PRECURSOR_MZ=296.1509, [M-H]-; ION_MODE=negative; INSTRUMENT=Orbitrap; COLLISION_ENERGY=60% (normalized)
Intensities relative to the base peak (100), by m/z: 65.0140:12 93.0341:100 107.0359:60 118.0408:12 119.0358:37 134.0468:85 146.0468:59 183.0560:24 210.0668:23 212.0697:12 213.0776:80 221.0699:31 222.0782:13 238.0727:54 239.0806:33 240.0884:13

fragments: 239.0806 C12H9N5O-; 238.0727 C12H8N5O-; 221.0699 C12H7N5-; 210.0668 C12H8N3O-; 146.0468 C6H4N5-; 134.0468 C5H4N5-; 119.0358 C5H3N4-; 93.0341 C6H5O-
formula: C16H19N5O
rdbe: 10
smiles: CC(C)(C)n1nc(Cc2ccccc2O)c2c(N)ncnc21
name: 2OH-BNPP1
